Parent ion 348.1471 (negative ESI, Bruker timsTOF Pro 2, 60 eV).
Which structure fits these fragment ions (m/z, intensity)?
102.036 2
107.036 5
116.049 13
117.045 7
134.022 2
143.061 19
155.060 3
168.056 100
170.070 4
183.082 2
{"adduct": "[M-H]-", "formula": "C19H19N5O2", "smiles": "COc1cccnc1CC(=O)N1CCc2nc[nH]c2C1c1cccnc1"}
